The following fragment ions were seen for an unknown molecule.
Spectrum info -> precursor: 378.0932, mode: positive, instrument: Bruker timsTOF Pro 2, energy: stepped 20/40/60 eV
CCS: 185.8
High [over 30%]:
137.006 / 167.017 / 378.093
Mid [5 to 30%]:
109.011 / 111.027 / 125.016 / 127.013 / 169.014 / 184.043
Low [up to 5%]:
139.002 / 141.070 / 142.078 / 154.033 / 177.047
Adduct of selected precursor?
[M+H]+
Formula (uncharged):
C19H20ClNO3S
Structural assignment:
C(c1ccc(Cl)cc1)C1(NC(=O)c2cc3c(s2)CCOC3)CCOC1
